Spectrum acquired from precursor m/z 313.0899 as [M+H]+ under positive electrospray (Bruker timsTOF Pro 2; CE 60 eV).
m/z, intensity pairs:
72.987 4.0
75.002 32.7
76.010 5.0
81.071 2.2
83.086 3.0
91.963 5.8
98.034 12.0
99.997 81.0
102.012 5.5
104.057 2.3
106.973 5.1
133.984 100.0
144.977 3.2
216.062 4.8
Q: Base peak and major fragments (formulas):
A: 133.984 C2H4N3S2+, 99.997 C2H2N3S+, 98.034 C3H4N3O+
Q: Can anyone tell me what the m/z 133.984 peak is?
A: C2H4N3S2+
Q: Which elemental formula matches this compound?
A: C11H16N6OS2
Q: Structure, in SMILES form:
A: Nc1nnc(CSc2nnc(NC3CCCCC3)s2)o1
